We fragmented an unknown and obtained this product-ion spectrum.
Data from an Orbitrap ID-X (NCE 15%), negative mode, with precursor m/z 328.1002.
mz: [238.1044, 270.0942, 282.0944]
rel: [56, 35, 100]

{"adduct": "[M+HCOO]-", "neutral_mass": "283.1020", "precursor_ion": "C15H16F2NO5-", "fragments": "282.0944 C14H14F2NO3-; 270.0942 C13H14F2NO3-; 238.1044 C13H14F2NO-", "neutral_losses": "CH2O2 (formic acid from the adduct) to 282.0944", "formula": "C14H15F2NO3", "rdbe": "7", "groups": "carboxylic acid, amide, benzene ring", "smiles": "CC(F)(F)C1(C(=O)Nc2cccc(CC(=O)O)c2)CC1"}
